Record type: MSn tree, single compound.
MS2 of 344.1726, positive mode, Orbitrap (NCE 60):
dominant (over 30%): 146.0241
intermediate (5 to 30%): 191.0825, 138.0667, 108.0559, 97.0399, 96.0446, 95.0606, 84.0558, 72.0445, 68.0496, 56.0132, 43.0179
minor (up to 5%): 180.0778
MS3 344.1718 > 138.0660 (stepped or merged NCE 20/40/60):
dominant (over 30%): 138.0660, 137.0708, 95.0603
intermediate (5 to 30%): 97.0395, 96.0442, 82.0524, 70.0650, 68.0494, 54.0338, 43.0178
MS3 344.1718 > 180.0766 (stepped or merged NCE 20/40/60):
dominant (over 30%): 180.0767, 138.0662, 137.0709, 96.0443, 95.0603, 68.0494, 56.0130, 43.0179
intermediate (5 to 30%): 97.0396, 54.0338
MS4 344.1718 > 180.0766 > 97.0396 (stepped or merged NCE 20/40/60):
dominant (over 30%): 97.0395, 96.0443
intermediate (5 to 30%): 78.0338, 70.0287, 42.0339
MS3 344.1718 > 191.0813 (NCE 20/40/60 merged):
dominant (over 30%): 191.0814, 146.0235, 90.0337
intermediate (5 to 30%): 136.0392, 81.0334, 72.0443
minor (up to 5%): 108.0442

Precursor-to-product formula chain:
C17H22N5O3+ -(C11H14N2O2)-> C6H8N3O+
C17H22N5O3+ -(C9H12N2O)-> C8H10N3O2+ -(C4H5NO)-> C4H5N2O+
C17H22N5O3+ -(C7H11N3O)-> C10H11N2O2+
Q: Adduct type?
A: [M+H]+
Q: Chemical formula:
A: C17H21N5O3
Q: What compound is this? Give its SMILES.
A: Cc1nc(C2CCN(C(=O)Nc3ccc(C(=O)N(C)C)cc3)C2)no1
